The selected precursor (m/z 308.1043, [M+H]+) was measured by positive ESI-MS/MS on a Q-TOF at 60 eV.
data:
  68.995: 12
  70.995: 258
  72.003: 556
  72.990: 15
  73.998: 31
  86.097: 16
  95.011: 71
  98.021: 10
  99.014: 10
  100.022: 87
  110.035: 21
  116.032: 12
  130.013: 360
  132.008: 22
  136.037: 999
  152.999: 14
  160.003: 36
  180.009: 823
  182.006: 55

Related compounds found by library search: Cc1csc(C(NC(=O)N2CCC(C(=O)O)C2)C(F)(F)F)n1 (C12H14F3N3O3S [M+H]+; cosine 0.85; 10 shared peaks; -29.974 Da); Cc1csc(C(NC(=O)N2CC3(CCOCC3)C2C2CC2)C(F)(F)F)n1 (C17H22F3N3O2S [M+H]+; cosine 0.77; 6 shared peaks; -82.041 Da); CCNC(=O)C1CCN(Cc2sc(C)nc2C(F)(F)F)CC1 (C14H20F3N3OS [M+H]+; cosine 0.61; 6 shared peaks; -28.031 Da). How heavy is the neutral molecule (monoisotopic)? 307.0966. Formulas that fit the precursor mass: C15H18NO4P (-1.0 ppm), C12H16F3N3OS (+1.3 ppm), C11H18ClF4NO2 (+2.6 ppm), C10H20ClF2NO5 (-9.1 ppm), C10H10FN9O2 (+9.4 ppm); 47 CHNOPSFCl formulas within 10 ppm. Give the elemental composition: C12H16F3N3OS. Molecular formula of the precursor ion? C12H17F3N3OS+. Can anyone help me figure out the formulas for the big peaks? 180.009 C6H5F3NS+, 100.022 C4H6NS+. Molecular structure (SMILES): CCC1(NC(=O)NC(c2nc(C)cs2)C(F)(F)F)CC1.
